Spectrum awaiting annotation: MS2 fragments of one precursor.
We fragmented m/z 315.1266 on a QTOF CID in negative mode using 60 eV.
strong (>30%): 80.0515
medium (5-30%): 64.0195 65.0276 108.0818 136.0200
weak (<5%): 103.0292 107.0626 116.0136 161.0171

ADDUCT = [M-H]-
FORMULA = C16H17FN4O2
SMILES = Cn1ncc(C2CCC2)c1C(=O)Nc1ccc(F)c(C(N)=O)c1
NAME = N-(3-carbamoyl-4-fluorophenyl)-4-cyclobutyl-1-methyl-1H-pyrazole-5-carboxamide
